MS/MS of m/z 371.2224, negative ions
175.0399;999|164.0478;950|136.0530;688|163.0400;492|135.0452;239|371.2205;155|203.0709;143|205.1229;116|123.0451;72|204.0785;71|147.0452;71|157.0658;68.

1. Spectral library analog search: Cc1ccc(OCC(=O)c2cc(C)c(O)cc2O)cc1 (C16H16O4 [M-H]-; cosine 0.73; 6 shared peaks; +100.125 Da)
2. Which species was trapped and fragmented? [M-H]-
3. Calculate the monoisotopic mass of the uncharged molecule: 372.2301
4. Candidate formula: C23H32O4
5. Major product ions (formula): 205.1229 C13H17O2-; 204.0785 C12H12O3-; 203.0709 C12H11O3-; 164.0478 C9H8O3-; 163.0400 C9H7O3-; 136.0530 C8H8O2-; 135.0452 C8H7O2-; 123.0451 C7H7O2-
6. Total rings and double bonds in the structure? 8
7. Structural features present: ketone, aldehyde, phenol, benzene ring
8. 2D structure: CC(=CCc1c(O)cc(C)c(C=O)c1O)CCC1(C)C(C)CCC(=O)C1C
9. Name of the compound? LL-Z1272.Episilon
10. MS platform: Orbitrap ID-X
11. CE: NCE 60
